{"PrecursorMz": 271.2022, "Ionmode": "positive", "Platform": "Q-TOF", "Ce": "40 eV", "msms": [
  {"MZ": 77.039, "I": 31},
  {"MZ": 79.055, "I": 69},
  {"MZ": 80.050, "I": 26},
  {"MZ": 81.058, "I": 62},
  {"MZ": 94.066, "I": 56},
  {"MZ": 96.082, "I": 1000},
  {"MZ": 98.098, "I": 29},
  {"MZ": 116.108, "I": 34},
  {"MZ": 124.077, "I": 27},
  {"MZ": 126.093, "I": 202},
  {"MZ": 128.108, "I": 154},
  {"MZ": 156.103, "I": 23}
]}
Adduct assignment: [M+H]+
Monoisotopic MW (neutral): 270.1943
What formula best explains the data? C14H26N2O3
Key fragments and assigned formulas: 128.108 C7H14NO+; 126.093 C7H12NO+; 96.082 C6H10N+
Detected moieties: amide; methoxy; secondary amine; morpholine; pyrrolidine
SMILES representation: COCCC1(C(=O)N2CCOC(C)(C)C2)CCNC1
Identity: 4-[3-(2-methoxyethyl)pyrrolidine-3-carbonyl]-2,2-dimethylmorpholine
